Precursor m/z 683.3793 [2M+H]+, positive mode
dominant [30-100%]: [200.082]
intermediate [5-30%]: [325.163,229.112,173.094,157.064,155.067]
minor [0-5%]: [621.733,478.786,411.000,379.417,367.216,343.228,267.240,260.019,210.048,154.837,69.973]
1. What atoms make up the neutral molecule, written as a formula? C18H23N5O2
2. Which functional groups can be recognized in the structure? amide, aniline nitrogen, benzene ring, pyrazole
3. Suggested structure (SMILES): Cn1cc(Nc2cccc(C(=O)N(CC(N)=O)C3CCCC3)c2)cn1
4. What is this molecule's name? 2-(N-cyclopentyl-1-{3-[(1-methyl-1H-pyrazol-4-yl)amino]phenyl}formamido)acetamide
5. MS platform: Bruker timsTOF Pro 2
6. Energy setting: 60 eV
7. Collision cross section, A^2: 256.2
